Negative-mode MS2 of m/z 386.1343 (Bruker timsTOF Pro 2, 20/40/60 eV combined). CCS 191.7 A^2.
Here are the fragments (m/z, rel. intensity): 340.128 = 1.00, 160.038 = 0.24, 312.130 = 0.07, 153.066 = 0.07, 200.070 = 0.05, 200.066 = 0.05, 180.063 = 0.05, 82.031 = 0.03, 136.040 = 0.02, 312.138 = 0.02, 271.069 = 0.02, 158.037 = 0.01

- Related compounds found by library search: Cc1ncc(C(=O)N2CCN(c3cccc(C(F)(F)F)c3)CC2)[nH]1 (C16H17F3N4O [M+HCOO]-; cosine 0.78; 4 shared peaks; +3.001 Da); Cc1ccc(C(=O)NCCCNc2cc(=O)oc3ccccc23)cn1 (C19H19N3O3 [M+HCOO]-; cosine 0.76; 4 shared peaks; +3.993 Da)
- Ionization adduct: [M+HCOO]-
- Which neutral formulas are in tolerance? C12H20N7O3P (-1.3 ppm), C16H18F3N3O2 (+2.9 ppm), C14H29ClNO2PS (+4.6 ppm), C13H27NO5S2 (+8.9 ppm); 55 CHNOPSFCl formulas within 10 ppm
- Provide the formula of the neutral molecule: C16H18F3N3O2
- Assign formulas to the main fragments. 340.128 C16H17F3N3O2-, 312.130 C15H17F3N3O-, 200.070 C10H9F3N-, 160.038 C7H5F3N-, 153.066 C7H9N2O2-
- Mass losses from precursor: CH2O2 (formic acid from the adduct) to 340.128
- What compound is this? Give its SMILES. O=C1CCC(C(=O)N2CCN(c3ccc(C(F)(F)F)cc3)CC2)N1
